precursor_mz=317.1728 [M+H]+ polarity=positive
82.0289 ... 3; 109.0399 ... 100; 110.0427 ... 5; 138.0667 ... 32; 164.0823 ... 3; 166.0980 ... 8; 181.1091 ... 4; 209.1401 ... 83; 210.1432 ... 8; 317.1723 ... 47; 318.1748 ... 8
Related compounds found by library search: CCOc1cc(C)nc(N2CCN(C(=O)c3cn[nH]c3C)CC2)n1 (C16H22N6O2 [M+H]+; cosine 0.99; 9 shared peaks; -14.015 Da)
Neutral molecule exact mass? 316.1648
Formula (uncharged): C15H20N6O2
Exercise: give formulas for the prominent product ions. 209.1401 C10H17N4O+, 181.1091 C8H13N4O+, 166.0980 C8H12N3O+, 138.0667 C6H8N3O+, 109.0399 C5H5N2O+
Deduced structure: CCOc1ccnc(N2CCN(C(=O)c3cn[nH]c3C)CC2)n1
Instrument: Bruker timsTOF Pro 2
Which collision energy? stepped 20/40/60 eV
